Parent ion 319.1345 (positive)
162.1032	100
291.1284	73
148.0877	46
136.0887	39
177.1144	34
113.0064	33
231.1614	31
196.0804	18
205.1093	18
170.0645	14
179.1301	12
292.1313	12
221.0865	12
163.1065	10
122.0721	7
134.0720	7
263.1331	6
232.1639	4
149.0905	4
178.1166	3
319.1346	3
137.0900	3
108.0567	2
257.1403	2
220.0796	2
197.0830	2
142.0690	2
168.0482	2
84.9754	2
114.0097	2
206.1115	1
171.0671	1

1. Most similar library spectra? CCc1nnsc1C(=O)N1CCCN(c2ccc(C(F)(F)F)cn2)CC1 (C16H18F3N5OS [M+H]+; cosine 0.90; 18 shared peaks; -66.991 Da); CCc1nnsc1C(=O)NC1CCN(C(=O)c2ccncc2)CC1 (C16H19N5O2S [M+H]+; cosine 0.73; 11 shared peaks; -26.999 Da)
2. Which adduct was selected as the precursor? [M+H]+
3. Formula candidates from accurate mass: C10H21ClF2N4O3 (+0.6 ppm), C9H13F3N10 (-1.4 ppm), C18H19FO4 (+1.5 ppm), C14H18N6OS (+3.0 ppm), C18H22O3S (-5.5 ppm); 53 CHNOPSFCl formulas within 10 ppm
4. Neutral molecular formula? C14H18N6OS
5. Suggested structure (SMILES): CCc1nnsc1C(=O)N1CCCN(c2cccnn2)CC1
6. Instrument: Bruker timsTOF Pro 2
7. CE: 20 eV
8. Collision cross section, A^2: 239.3
